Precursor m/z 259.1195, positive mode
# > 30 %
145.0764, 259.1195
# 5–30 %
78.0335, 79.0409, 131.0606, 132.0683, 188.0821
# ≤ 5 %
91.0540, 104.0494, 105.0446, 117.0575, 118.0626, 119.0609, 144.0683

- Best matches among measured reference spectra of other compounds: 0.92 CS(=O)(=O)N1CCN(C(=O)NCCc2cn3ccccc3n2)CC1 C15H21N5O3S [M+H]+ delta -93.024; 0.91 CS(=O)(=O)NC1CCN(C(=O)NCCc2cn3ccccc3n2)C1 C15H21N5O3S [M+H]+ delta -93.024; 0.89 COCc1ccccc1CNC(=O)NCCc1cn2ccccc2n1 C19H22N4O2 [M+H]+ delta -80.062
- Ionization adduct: [M+H]+
- Monoisotopic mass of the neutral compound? 258.1117
- Which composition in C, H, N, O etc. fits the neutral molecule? C13H14N4O2
- Write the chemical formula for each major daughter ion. 188.0821 C10H10N3O+; 145.0764 C9H9N2+; 132.0683 C8H8N2+; 131.0606 C8H7N2+
- Rings/DBs: 9
- SMILES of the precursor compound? CN1CC(=O)N(CCc2cn3ccccc3n2)C1=O
- Name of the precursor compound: 3-(2-{imidazo[1,2-a]pyridin-2-yl}ethyl)-1-methylimidazolidine-2,4-dione
- Instrument: Bruker timsTOF Pro 2
- Collision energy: stepped 20/40/60 eV
- CCS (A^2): 156.0
